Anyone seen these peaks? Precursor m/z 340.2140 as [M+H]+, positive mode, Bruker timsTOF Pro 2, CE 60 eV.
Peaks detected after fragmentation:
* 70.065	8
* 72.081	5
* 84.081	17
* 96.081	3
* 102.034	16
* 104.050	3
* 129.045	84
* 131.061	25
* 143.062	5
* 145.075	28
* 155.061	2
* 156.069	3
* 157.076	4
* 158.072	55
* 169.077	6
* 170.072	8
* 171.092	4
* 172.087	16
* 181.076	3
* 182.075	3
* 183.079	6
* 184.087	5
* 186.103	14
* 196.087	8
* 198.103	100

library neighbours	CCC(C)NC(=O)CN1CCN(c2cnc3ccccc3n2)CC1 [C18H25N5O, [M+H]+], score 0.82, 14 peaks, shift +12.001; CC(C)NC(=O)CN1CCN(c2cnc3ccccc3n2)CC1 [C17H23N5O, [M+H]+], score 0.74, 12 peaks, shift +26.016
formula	C19H25N5O
smiles	O=C(CN1CCCN(c2cnc3ccccc3n2)CC1)N1CCCC1
